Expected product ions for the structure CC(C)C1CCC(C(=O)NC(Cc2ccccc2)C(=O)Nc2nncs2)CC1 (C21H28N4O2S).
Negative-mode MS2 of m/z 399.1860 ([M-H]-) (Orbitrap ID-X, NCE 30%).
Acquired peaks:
99.9966; 999 | 298.1790; 142 | 57.9750; 113 | 340.2006; 102 | 399.1837; 98 | 247.0641; 71 | 188.0813; 40
